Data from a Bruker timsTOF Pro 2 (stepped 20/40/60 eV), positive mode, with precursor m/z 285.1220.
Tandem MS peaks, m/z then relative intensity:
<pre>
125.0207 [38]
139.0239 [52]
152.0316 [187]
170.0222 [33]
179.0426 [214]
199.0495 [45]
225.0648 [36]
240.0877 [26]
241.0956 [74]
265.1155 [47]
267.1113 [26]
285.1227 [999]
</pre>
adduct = [M+H]+
formula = C14H15F3N2O
smiles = CC1(C)CN(c2ccc(C#N)c(C(F)(F)F)c2)CCO1
